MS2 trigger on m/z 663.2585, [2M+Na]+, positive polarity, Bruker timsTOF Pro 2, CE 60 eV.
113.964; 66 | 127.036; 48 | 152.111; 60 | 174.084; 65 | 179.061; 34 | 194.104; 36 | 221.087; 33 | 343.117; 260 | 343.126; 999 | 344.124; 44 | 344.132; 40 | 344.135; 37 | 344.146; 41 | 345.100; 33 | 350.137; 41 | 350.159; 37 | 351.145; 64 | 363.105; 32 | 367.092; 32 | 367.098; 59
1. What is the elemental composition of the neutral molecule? C17H18F2N2O2
2. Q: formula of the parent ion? C34H36F4N4NaO4+
3. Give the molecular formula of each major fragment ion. 179.061 C9H8FN2O+
4. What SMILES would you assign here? O=C(NCc1cc(F)ccc1F)NC(CO)Cc1ccccc1
